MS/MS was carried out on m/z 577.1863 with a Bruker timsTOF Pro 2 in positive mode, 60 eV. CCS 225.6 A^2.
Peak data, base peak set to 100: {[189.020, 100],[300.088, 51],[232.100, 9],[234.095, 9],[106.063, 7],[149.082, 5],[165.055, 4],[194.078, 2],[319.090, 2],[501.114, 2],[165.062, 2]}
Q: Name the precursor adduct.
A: [2M+Na]+
Q: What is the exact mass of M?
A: 277.0984
Q: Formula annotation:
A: C11H19NO5S
Q: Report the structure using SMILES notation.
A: CC(C)S(=O)(=O)CC(=O)NC1(C(=O)O)CCCC1
